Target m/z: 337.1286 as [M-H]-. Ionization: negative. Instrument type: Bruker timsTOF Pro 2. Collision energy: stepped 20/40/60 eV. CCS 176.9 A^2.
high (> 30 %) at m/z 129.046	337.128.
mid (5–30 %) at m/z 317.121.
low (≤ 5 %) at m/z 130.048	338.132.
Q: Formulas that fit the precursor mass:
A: C16H17F3N4O (+1.3 ppm), C15H24F2O4S (-1.4 ppm), C12H22F4O6 (+1.8 ppm), C17H22O7 (-2.0 ppm), C15H19FN4O4 (-9.3 ppm); 60 CHNOPSFCl formulas within 10 ppm
Q: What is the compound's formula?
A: C16H17F3N4O
Q: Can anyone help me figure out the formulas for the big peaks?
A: 317.121 C16H15F2N4O-; 129.046 C8H5N2-
Q: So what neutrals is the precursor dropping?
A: FH (hydrogen fluoride) to 317.121
Q: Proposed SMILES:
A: O=C(NC1CCCN(CC(F)(F)F)C1)c1ccnc2ccncc12
